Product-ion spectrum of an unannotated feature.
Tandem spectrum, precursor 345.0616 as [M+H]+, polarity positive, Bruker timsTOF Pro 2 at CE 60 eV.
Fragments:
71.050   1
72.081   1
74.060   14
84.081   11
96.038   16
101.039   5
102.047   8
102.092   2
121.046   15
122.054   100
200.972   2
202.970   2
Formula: C14H18BrFN2O2
Smiles: CN(C(=O)NCCc1ccc(F)c(Br)c1)C1CCOC1
